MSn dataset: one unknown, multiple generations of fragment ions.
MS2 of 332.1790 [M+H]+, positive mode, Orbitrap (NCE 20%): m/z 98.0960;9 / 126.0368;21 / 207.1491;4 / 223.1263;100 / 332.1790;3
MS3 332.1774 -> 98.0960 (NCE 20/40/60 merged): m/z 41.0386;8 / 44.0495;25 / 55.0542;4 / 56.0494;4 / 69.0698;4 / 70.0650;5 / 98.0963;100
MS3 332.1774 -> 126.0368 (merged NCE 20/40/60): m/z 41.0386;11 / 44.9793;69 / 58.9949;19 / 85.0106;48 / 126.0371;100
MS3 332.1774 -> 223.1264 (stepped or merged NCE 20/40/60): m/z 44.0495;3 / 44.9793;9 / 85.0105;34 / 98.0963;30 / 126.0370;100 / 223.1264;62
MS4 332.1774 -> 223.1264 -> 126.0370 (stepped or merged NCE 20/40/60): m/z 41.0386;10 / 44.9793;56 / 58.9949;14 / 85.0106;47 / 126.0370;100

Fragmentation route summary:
C18H26N3OS+ -(C12H14N2OS)-> C6H12N+
C18H26N3OS+ -(C12H18N2O)-> C6H8NS+
C18H26N3OS+ -(C6H7NO)-> C12H19N2S+ -(C6H11N)-> C6H8NS+
formula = C18H25N3OS
smiles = Cc1nc(C)sc1CN1CCCC(COc2ccnc(C)c2)C1
name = 4-({1-[(2,4-dimethyl-1,3-thiazol-5-yl)methyl]piperidin-3-yl}methoxy)-2-methylpyridine
